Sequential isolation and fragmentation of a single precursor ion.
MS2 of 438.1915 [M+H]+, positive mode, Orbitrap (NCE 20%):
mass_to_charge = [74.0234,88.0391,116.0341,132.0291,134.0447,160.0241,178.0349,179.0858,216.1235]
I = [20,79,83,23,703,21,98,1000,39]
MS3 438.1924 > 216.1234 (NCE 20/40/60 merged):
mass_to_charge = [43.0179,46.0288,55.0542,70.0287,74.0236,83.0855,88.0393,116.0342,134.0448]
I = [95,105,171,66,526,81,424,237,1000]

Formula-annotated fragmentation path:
C25H28NO6+ -(C15H10O2)-> C10H18NO4+
Formula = C25H27NO6
Smiles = O=C(CC(NC(=O)OCC1c2ccccc2-c2ccccc21)C(=O)O)OC1CCCCC1
Name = Fmoc-Asp(OcHex)-OH
